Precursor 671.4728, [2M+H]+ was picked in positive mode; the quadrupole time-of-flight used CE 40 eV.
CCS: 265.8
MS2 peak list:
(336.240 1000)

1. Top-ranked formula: C17H29N5O2
